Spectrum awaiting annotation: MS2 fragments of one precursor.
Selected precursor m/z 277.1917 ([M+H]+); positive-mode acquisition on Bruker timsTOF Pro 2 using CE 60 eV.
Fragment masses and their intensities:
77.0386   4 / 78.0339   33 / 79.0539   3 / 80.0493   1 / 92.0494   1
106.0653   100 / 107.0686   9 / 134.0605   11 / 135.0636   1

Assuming [M+H]+, what neutral mass results? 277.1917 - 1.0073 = 276.1844 Da.
Of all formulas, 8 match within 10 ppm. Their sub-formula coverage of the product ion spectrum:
C9H24N8S -0.1 ppm, 9%
C16H24N2O2 +2.3 ppm, 94%
C9H21FN8O +7.9 ppm, 8%
C16H24N2O2 accounts for the largest share of fragment intensity and is selected (+2.3 ppm, RDBE 6).
How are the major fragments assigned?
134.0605 C8H8NO+, loss of C8H17NO
106.0653 C7H8N+, loss of C9H17NO2
78.0339 C5H4N+, loss of C11H21NO2
77.0386 C6H5+, loss of C10H20N2O2
Bond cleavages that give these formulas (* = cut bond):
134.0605 *C(=O)CCc1ccccn1
106.0653 *CCc1ccccn1
78.0339 *c1ccccn1
The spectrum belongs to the C16H24N2O2 compound CC(C)C1OCCC1CNC(=O)CCc1ccccn1.
